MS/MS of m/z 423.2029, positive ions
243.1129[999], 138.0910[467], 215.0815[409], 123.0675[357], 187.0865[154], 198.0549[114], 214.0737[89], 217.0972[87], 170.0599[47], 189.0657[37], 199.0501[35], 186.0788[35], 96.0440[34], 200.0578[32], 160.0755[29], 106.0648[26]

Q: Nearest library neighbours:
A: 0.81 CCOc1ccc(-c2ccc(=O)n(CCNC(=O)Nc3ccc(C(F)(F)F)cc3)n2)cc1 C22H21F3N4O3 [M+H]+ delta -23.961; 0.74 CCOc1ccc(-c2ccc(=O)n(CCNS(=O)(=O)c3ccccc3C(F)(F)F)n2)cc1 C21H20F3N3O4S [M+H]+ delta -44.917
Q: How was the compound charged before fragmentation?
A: [M+H]+
Q: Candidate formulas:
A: C23H26N4O4 (+0.5 ppm), C15H30F4N4O3S (-4.4 ppm), C18H34F4O2S2 (+4.7 ppm); 67 CHNOPSFCl formulas within 5 ppm
Q: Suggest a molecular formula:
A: C23H26N4O4
Q: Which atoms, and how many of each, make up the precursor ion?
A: C23H27N4O4+
Q: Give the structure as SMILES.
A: CCOc1ccc(-c2ccc(=O)n(CCNC(=O)Nc3cc(C)ccc3OC)n2)cc1
Q: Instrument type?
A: Orbitrap ID-X
Q: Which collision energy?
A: NCE 60
